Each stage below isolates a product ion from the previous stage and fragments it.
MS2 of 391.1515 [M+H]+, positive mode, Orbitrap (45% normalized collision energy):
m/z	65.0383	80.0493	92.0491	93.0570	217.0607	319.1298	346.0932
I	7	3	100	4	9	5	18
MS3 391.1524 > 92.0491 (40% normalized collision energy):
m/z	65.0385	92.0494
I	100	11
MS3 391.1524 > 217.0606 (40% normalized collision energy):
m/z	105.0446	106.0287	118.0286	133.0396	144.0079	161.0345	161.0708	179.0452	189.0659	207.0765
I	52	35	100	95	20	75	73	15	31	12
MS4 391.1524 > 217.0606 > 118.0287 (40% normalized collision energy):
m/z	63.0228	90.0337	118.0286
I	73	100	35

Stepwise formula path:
C20H19N6O3+ -(C14H13N5O3)-> C6H6N+
C20H19N6O3+ -(C9H10N4)-> C11H9N2O3+
Give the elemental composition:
C20H18N6O3
SMILES:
n1cccc(Cn2cc(NC(=O)c3ccc4c(=O)n(CC)c(=O)[nH]c4c3)cn2)c1
